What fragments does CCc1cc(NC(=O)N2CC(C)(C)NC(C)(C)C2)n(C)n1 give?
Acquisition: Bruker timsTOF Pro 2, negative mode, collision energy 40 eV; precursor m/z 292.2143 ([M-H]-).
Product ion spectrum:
LARGE, above 30% of base peak: m/z 150.0678, 292.2155
MEDIUM, 5-30%: m/z 96.0819, 107.0623, 109.0772, 123.0941, 125.1076, 135.0429
SMALL, below 5%: m/z 93.0458, 122.0730
